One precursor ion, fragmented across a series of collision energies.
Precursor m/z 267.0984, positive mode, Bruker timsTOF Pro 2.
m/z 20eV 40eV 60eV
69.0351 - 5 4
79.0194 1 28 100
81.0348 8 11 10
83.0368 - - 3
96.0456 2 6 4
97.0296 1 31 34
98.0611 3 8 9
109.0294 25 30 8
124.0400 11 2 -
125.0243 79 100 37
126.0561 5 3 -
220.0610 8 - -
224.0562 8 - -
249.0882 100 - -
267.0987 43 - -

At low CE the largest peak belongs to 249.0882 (C12H13N2O4+); by high CE, 79.0194 (C5H3O+) is largest.
Adduct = [M+H]+
Fragments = 249.0882 C12H13N2O4+; 125.0243 C6H5O3+; 124.0400 C6H6NO2+; 109.0294 C6H5O2+; 97.0296 C5H5O2+; 81.0348 C5H5O+; 79.0194 C5H3O+
Formula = C12H14N2O5
Smiles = CN1CC(C(=O)NCc2ccc(C(=O)O)o2)CC1=O
Name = 5-{[(1-methyl-5-oxopyrrolidin-3-yl)formamido]methyl}furan-2-carboxylic acid
